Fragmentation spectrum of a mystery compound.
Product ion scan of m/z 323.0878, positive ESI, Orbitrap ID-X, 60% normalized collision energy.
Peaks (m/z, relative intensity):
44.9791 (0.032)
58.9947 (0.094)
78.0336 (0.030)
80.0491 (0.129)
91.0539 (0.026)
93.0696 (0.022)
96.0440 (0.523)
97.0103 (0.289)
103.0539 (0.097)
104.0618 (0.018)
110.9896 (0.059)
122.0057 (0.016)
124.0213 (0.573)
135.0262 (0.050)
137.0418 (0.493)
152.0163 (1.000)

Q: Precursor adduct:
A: [M+H]+
Q: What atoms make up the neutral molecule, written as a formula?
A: C15H18N2O2S2
Q: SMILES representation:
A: CSc1ncccc1C(=O)NCC(C)(O)Cc1ccsc1
Q: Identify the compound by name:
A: N-{2-hydroxy-2-[(thiophen-3-yl)methyl]propyl}-2-(methylsulfanyl)pyridine-3-carboxamide
